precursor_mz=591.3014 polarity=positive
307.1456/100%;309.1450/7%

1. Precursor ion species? [2M+Na]+
2. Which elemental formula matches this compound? C14H24N2O2S
3. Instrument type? Bruker timsTOF Pro 2
4. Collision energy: 20 eV
5. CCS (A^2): 243.3
